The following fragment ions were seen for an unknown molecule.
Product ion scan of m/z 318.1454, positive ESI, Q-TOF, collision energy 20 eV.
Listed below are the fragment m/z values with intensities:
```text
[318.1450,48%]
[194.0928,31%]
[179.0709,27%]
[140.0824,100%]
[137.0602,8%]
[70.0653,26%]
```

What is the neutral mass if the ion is [M+H]+? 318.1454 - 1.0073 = 317.1381 Da.
The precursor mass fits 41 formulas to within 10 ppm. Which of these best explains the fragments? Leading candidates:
C9H19N9O2S -0.4 ppm, 100%
C16H19N3O4 +1.8 ppm, 100%
C13H20FN3O5 -1.8 ppm, 100%
Tie-break: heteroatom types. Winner C16H19N3O4 (+1.8 ppm, RDBE 9); runner-up C9H19N9O2S needs more element kinds.
Interpretation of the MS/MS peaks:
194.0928 C9H12N3O2+, loss of C7H8O2
179.0709 C10H11O3+, loss of C6H9N3O
140.0824 C6H10N3O+, loss of C10H10O3
137.0602 C8H9O2+, loss of C8H11N3O2
70.0653 C4H8N+, loss of C12H12N2O4; pyrrolinium (proline/pyrrolidine immonium)
Parts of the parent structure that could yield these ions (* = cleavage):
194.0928 *CCC(=O)N1CCCC1c1ncon1
179.0709 *C(=O)CCOc1ccc(OC)cc1
140.0824 *N1CCCC1c1ncon1
137.0602 *COc1ccc(OC)cc1
The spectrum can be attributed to 3-(4-methoxyphenoxy)-1-[2-(1,2,4-oxadiazol-3-yl)pyrrolidin-1-yl]propan-1-one, C16H19N3O4, COc1ccc(OCCC(=O)N2CCCC2c2ncon2)cc1.
